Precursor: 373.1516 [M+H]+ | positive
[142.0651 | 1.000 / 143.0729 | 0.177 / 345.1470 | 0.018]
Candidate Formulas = C19H16N8O (-1.0 ppm), C17H25ClN2O5 (-2.4 ppm), C14H16F4N8 (+2.5 ppm); 45 CHNOPSFCl formulas within 5 ppm
Formula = C19H16N8O
Fragments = 143.0729 C10H9N+, 142.0651 C10H8N+
Rdbe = 16
Class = Organoheterocyclic compounds > Quinolines and derivatives
Groups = alcohol; benzene ring; pyridine; pyrazole
Smiles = OCCn1cc(-c2cnc3nnn(Cc4ccc5ncccc5c4)c3n2)cn1
Instrument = Orbitrap ID-X
Collision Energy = NCE 20%
